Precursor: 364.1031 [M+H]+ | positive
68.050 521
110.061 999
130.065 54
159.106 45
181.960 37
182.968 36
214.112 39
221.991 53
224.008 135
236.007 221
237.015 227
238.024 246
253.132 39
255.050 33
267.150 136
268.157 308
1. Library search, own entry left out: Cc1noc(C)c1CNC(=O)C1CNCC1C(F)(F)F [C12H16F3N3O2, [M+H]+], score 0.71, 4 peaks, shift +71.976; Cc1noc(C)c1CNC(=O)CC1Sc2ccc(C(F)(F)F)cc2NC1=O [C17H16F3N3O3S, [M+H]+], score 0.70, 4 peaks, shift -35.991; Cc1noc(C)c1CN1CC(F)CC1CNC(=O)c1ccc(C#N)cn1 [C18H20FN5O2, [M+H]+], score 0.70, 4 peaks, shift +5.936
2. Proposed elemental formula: C17H22BrN3O
3. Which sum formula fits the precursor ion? C17H23BrN3O+
4. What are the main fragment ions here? 268.157 C17H20N2O+; 267.150 C17H19N2O+; 238.024 C11H13BrN+; 237.015 C11H12BrN+; 236.007 C11H11BrN+; 224.008 C10H11BrN+; 110.061 C6H8NO+; 68.050 C4H6N+
5. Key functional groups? secondary amine, aniline nitrogen, benzene ring, pyrrolidine, aryl bromide
6. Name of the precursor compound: {[1-(4-bromophenyl)pyrrolidin-3-yl]methyl}[(3,5-dimethyl-1,2-oxazol-4-yl)methyl]amine
7. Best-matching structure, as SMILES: C(NCC1CCN(c2ccc(Br)cc2)C1)c1c(C)noc1C
8. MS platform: Bruker timsTOF Pro 2
9. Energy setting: 40 eV
10. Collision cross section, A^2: 176.6
